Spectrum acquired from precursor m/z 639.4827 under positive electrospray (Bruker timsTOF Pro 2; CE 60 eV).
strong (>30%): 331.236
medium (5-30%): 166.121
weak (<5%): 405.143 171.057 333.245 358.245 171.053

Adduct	[2M+Na]+
Formula	C18H32N2O2
Fragments	331.236 C18H32N2NaO2+; 166.121 C8H17NNaO+
Smiles	CN(C(=O)NC1CCCC(C2CC2)C1)C1CCC(CO)CC1
